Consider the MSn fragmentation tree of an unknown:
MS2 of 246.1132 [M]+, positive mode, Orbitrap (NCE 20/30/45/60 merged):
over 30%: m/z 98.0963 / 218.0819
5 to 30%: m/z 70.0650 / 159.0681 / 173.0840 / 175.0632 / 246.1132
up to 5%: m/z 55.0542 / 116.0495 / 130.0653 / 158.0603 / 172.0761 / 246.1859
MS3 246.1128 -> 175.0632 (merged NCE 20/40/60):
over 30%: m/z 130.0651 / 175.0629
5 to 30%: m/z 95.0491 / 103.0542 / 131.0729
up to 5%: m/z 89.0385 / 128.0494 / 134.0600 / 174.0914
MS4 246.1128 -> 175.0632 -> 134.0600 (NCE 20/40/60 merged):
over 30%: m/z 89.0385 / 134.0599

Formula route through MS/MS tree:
C14H16NO3+ -(C4H7O)-> C10H9NO2+ -(C2HO)-> C8H8NO+
Q: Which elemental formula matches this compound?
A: C14H16NO3+
Q: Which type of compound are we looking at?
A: Carboxylic acids and derivatives / Amino acids, peptides, and analogues
Q: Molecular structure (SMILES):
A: CCOC(=O)C[n+]1cccc2cc(OC)ccc21
